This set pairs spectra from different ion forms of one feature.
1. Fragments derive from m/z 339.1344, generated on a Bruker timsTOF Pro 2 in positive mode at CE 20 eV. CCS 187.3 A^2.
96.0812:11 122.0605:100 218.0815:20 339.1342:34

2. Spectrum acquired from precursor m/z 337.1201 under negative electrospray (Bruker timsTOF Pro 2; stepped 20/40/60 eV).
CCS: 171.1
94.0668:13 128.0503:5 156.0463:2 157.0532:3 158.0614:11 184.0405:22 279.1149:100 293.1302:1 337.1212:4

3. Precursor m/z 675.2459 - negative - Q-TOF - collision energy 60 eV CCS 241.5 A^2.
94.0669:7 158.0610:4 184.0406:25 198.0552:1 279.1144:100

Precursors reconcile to 338.1271 from 339.1344 as [M+H]+; 338.1274 from 337.1201 as [M-H]-; 338.1266 from 675.2459 as [2M-H]-.
- Molecular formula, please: C19H18N2O4
- Which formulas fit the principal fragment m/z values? from the [M-H]- precursor, 279.1149 C17H15N2O2-; 184.0405 C11H6NO2-; 158.0614 C10H8NO-; 128.0503 C9H6N-; 94.0668 C6H8N-
- Propose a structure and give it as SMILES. Cc1cc(C(=O)Nc2ccc(OCC(=O)O)c3ccccc23)c(C)[nH]1
